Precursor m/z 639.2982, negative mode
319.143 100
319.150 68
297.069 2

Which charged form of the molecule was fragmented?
[2M-H]-
Which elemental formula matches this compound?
C20H20N2O2
What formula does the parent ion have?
C40H39N4O4-
Instrument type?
Bruker timsTOF Pro 2
Which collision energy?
20 eV
CCS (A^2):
246.3
